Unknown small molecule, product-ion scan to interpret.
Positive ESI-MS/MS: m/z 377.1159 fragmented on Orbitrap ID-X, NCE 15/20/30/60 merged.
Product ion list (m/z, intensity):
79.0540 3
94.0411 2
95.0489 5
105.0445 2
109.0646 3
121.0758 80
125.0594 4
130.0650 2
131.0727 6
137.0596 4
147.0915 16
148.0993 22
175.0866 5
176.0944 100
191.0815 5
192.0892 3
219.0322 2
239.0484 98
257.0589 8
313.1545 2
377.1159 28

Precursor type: [M+H]+. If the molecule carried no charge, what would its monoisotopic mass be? 376.1093. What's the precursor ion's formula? C18H21N2O5S+. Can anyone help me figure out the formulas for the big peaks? 239.0484 C10H11N2O3S+, 176.0944 C10H12N2O+, 121.0758 C7H9N2+. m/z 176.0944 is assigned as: C10H12N2O+. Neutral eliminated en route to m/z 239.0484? C8H10O2. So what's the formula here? C18H20N2O5S. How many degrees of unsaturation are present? 10. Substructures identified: lactam, methoxy, aniline nitrogen, sulfonamide, benzene ring. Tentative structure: COc1ccc(OC)c(S(=O)(=O)Nc2cccc(N3CCCC3=O)c2)c1.
